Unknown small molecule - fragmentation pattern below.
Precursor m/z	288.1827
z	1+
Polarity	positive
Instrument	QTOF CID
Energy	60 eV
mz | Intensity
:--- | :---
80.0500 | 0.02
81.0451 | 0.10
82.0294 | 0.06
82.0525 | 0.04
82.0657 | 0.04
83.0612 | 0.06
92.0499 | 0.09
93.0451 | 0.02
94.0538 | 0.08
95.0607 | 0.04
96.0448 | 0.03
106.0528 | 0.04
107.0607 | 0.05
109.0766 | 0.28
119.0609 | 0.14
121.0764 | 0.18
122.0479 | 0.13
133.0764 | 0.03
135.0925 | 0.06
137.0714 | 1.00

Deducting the [M+H]+ adduct from the precursor gives 288.1827 - 1.0073 = 287.1754 Da.
10 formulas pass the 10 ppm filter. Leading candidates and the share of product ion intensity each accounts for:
C12H22FN5O2 -1.1 ppm, 93%
C15H21N5O +2.8 ppm, 97%
C13H26N3O2P -2.9 ppm, 93%
C12H25N5OS -8.9 ppm, 90%
Record: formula C15H21N5O; mass accuracy +2.8 ppm; RDBE 8; chosen by fragment support.
Proposed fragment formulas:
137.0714 C7H9N2O+, loss of C8H13N3
121.0764 C7H9N2+, loss of C8H13N3O
119.0609 C7H7N2+, loss of C8H15N3O
109.0766 C6H9N2+, loss of C9H13N3O
81.0451 C4H5N2+, loss of C11H17N3O
Parts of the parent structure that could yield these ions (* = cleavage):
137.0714 *C(=O)c1cn(C)nc1CC
121.0764 *C1CCc2nccn2C1
119.0609 *C1CCc2nccn2C1
109.0766 *c1cn(C)nc1CC
Output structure CCc1nn(C)cc1C(=O)NCC1CCc2nccn2C1, formula C15H21N5O.
